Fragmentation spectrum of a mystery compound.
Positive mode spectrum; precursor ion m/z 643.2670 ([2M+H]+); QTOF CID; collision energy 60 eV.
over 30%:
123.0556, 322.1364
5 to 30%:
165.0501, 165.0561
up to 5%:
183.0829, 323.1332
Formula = C16H17F2N3O2
Smiles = Cc1nn(C)cc1C(=O)N1CC(O)CC1c1cc(F)ccc1F
